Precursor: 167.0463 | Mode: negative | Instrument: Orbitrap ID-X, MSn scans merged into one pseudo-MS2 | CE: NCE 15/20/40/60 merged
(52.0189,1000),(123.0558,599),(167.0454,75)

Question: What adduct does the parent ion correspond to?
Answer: [M-H]-
Question: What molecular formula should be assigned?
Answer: C7H8N2O3
Question: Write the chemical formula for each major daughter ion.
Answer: 123.0558 C6H7N2O-
Question: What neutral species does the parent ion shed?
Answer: CO2 (carbon dioxide) to 123.0558
Question: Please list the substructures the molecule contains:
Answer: carboxylic acid
Question: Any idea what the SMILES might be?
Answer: CCn1nc(C(=O)O)ccc1=O
